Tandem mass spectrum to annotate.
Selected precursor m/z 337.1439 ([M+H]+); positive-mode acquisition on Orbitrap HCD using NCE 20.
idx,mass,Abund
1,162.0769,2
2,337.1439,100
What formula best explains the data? C14H20N6O2S. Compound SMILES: Cc1nnc2ccc(N3CC(CN(C)S(=O)(=O)C4CC4)C3)nn12. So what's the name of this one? N-methyl-N-[(1-{3-methyl-[1,2,4]triazolo[4,3-b]pyridazin-6-yl}azetidin-3-yl)methyl]cyclopropanesulfonamide.
